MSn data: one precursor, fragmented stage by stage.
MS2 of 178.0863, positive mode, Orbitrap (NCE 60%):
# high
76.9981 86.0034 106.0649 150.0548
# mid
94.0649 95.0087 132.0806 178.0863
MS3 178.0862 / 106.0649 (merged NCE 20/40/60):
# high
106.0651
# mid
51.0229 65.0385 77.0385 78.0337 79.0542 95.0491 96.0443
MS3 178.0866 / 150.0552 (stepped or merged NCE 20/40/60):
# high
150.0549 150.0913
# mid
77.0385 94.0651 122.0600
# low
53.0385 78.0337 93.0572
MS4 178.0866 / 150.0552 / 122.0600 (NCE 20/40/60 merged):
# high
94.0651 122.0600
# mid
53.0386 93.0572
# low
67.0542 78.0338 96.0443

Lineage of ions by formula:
C10H12NO2+, minus C3H4O2 gives C7H8N+
C10H12NO2+, minus C2H4 gives C8H8NO2+, minus CO gives C7H8NO+
Name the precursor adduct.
[M+H]+
Formula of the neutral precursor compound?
C10H11NO2
Translate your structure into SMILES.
O=C(O)c1ccnc2c1CCCC2
